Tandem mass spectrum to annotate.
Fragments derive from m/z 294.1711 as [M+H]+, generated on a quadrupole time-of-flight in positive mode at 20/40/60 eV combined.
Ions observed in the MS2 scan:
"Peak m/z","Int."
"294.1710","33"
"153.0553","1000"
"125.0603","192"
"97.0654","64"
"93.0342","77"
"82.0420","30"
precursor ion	C16H24NO4+
formula	C16H23NO4
rdbe	6
groups	ester; methoxy; tertiary amine; furan
smiles	COC(=O)c1oc(CN(CC2CCOC2)C2CC2)cc1C
